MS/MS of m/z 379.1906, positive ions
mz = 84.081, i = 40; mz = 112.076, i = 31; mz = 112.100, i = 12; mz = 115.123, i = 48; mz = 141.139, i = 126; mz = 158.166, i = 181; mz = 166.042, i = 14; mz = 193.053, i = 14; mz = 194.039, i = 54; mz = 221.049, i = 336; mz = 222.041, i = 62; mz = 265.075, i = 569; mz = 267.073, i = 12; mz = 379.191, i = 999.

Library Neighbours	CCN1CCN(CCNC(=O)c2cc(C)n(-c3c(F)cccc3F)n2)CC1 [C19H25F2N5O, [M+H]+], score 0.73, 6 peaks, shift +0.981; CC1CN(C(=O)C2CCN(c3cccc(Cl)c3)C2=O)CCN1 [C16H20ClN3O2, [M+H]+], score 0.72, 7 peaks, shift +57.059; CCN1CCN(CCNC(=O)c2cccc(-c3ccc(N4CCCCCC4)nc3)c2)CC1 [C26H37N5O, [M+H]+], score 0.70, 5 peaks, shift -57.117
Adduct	[M+H]+
Neutral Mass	378.1823
Candidate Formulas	C18H32Cl2N2O2 (-2.0 ppm), C19H27ClN4O2 (+2.8 ppm), C13H27F4N4O2P (+6.7 ppm), C14H25ClF2N8 (-6.8 ppm); 77 CHNOPSFCl formulas within 10 ppm
Formula	C19H27ClN4O2
Smiles	CCN1CCN(CCNC(=O)C2CCN(c3cccc(Cl)c3)C2=O)CC1
Instrument	Bruker timsTOF Pro 2
Collision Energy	20/40/60 eV combined
Ccs	185.2
